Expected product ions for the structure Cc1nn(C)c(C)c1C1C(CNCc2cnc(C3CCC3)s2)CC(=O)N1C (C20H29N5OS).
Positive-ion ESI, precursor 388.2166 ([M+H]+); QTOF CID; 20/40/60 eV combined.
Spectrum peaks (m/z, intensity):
strong (>30%): 124.0220 [C6H6NS+] 149.1079 [C9H13N2+] 152.0533 [C8H10NS+] 181.0797 [C9H13N2S+] 208.1448 [C11H18N3O+]
medium (5-30%): 111.0921 [C6H11N2+] 118.0657 [C8H8N+] 119.0734 [C8H9N+] 125.0338 135.0268 [C8H7S+] 135.0923 [C8H11N2+] 177.1028 [C10H13N2O+] 278.1330 [C14H20N3OS+] 388.2171 [C20H30N5OS+]
weak (<5%): 97.0109
CCS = 193.6
